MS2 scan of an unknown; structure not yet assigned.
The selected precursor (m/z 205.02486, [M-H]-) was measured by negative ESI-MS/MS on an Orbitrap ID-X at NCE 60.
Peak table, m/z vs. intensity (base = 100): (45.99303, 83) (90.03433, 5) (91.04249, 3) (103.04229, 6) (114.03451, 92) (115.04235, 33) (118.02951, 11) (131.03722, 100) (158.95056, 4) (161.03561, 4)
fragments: 161.03561 C8H5N2O2-; 131.03722 C8H5NO-; 115.04235 C8H5N-; 114.03451 C8H4N-; 45.99303 NO2-
formula: C9H6N2O4
rdbe: 8
smiles: OC(=O)c1cc2cccc([N+](=O)[O-])c2[nH]1
name: 7-Nitroindole-2-carboxylic acid
